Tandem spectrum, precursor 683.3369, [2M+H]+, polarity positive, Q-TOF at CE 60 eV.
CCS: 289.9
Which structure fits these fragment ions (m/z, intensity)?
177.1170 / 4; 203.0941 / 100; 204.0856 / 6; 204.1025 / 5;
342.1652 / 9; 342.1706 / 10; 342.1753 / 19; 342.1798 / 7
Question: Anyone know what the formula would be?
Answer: C18H20FN5O
Question: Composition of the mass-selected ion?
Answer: C36H41F2N10O2+
Question: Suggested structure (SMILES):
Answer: CC(C)c1nnc2ccc(NC(=O)NCCc3cccc(F)c3)cn12
